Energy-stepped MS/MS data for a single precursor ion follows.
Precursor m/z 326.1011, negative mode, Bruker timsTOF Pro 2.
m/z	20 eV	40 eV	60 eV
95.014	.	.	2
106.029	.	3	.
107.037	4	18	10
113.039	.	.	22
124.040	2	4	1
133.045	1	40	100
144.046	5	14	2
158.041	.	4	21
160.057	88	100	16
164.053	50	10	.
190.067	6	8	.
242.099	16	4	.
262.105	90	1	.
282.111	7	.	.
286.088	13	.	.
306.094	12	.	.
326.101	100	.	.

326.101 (C16H15F3NO3-) rules the low-energy spectrum, and 133.045 (C9H6F-) rules the high-energy one.
adduct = [M-H]-
fragments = 306.094 C16H14F2NO3-, 286.088 C16H13FNO3-, 262.105 C15H14F2NO-, 242.099 C15H13FNO-, 164.053 C6H8F2NO2-, 160.057 C10H7FN-, 158.041 C10H5FN-, 144.046 C6H7FNO2-
formula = C16H16F3NO3
smiles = c1c(F)ccc2c1CCC2C(=O)N1CC(C(=O)O)C(C(F)F)C1
